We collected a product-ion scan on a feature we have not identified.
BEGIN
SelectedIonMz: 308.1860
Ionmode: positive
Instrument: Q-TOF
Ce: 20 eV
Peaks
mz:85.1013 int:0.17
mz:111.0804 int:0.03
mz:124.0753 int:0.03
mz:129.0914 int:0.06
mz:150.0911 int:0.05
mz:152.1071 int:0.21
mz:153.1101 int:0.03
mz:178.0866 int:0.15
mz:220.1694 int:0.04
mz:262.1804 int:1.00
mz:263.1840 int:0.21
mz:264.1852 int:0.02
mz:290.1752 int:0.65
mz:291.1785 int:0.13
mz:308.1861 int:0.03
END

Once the [M+H]+ adduct is accounted for, M = 308.1860 - 1.0073 = 307.1787 Da.
10 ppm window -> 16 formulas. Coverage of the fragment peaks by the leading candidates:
C10H25N7O2S -1.0 ppm, 79%
C17H25NO4 +1.2 ppm, 86%
C14H26FNO5 -2.5 ppm, 69%
C12H26ClN5O2 +4.0 ppm, 70%
C11H26N5O3P +4.5 ppm, 79%
Most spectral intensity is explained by C17H25NO4; it sits at +1.2 ppm with RDBE 6.
Proposed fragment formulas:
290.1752 C17H24NO3+, loss of water (H2O)
262.1804 C16H24NO2+, loss of formic acid (or H2O + CO) (CH2O2)
178.0866 C10H12NO2+, loss of C7H14O2
152.1071 C9H14NO+, loss of C8H12O3
85.1013 C6H13+, loss of C11H13NO4
Pieces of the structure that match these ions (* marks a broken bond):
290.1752 *C(=O)C(CC)(CC)CC(=O)Nc1ccc(C)c(OCC)c1
262.1804 *C(CC)(CC)CC(=O)Nc1ccc(C)c(OCC)c1
178.0866 *C(=O)Nc1ccc(C)c(OCC)c1
152.1071 *Nc1ccc(C)c(OCC)c1
Structure: c1(NC(=O)CC(CC)(CC)C(=O)O)ccc(C)c(OCC)c1 (C17H25NO4).
